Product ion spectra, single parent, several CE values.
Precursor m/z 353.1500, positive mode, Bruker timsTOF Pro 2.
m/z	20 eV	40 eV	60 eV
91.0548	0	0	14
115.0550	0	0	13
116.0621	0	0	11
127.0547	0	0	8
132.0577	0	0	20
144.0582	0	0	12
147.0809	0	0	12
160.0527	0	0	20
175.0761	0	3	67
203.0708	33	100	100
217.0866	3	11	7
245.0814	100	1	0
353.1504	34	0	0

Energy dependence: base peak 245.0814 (C14H13O4+) at low CE -> 203.0708 (C12H11O3+) at high CE.
How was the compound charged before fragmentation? [M+H]+. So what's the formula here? C20H20N2O4. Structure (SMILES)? COc1ccc2c(C)c(CCC(=O)NCc3ccncc3)c(=O)oc2c1.
